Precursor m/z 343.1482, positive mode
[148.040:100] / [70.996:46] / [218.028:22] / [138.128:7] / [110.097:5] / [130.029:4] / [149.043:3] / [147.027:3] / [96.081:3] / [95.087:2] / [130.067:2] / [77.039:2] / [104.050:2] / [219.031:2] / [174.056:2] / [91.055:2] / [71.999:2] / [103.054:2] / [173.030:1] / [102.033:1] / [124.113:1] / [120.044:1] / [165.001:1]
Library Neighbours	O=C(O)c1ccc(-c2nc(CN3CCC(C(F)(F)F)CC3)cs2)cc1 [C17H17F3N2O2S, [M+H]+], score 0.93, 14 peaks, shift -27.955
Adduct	[M+H]+
Candidate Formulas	C19H19F5 (+0.7 ppm), C19H22N2O2S (+2.1 ppm), C9H23FN8OS2 (-3.2 ppm), C9H20F2N8O2S (+3.3 ppm); 66 CHNOPSFCl formulas within 10 ppm
Formula	C19H22N2O2S
Fragments	218.028 C11H8NO2S+, 138.128 C9H16N+, 110.097 C7H12N+
Smiles	O=C(O)c1ccc(-c2nc(CN3CCCC4(CC3)CC4)cs2)cc1
Name	4-[4-({6-azaspiro[2.6]nonan-6-yl}methyl)-1,3-thiazol-2-yl]benzoic acid
Instrument	Bruker timsTOF Pro 2
Collision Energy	60 eV
Ccs	185.8
